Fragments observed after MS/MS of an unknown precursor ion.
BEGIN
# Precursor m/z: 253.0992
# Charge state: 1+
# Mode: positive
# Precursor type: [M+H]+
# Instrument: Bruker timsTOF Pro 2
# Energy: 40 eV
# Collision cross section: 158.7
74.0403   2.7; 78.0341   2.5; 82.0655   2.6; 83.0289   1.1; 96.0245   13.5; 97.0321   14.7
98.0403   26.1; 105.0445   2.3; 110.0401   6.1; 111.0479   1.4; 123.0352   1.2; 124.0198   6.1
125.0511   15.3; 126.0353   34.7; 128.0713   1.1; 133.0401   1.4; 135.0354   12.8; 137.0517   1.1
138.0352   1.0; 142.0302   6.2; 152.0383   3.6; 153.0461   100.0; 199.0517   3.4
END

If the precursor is [M+H]+, then M = 253.0992 - 1.0073 = 252.0919 Da.
19 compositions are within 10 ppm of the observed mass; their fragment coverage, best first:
C12H13FN2O3 +3.6 ppm, 100%
C6H14FN6O2P +7.7 ppm, 96%
C8H12N8S +5.4 ppm, 63%
C15H12N2O2 +8.1 ppm, 63%
C10H10F2N6 -6.3 ppm, 56%
Result: C12H13FN2O3 explains the most MS/MS signal at +3.6 ppm, RDBE 7.
Major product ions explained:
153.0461 C7H6FN2O+, loss of C5H8O2
135.0354 C7H4FN2+, loss of C5H10O3
126.0353 C6H5FNO+, loss of C6H9NO2
125.0511 C6H6FN2+, loss of C6H8O3
98.0403 C5H5FN+, loss of C7H9NO3
97.0321 C5H4FN+, loss of C7H10NO3
96.0245 C5H3FN+, loss of C7H11NO3
Assign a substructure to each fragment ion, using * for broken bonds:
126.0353 *C(=O)c1cncc(F)c1
98.0403 *c1cncc(F)c1
97.0321 *c1cncc(F)c1
96.0245 *c1cncc(F)c1
Output: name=2-[N-(cyclopropylmethyl)-1-(5-fluoropyridin-3-yl)formamido]acetic acid; formula=C12H13FN2O3; smiles=O=C(O)CN(CC1CC1)C(=O)c1cncc(F)c1
